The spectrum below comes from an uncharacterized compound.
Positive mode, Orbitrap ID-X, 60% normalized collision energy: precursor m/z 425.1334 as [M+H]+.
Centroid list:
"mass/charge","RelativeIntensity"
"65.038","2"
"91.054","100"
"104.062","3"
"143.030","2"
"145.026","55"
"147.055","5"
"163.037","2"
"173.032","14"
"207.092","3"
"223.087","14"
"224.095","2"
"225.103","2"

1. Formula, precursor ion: C21H16F3N6O+
2. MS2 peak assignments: 145.026 C7H4F3+, 91.054 C7H7+
3. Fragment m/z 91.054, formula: C7H7+
4. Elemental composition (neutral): C21H15F3N6O
5. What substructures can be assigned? amide; benzene ring; pyridine; trifluoromethyl
6. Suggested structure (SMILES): c1cccc(N(Cc2ccccc2)C(=O)c2nnn(-c3ccc(C(F)(F)F)cc3)n2)n1
